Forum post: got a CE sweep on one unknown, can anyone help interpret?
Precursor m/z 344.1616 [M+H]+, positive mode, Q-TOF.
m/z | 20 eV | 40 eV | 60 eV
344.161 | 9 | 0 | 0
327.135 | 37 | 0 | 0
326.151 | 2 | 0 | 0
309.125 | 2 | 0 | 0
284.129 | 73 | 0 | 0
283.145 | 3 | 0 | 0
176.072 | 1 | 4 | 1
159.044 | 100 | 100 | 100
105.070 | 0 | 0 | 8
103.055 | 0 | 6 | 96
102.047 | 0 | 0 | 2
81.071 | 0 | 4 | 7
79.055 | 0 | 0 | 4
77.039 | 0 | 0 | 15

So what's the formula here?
C18H21N3O4
Proper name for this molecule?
N-{4-[(carbamoylamino)carbonyl]cyclohexyl}-7-methyl-1-benzofuran-2-carboxamide
Proposed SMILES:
Cc1cccc2cc(C(=O)NC3CCC(C(=O)NC(N)=O)CC3)oc12
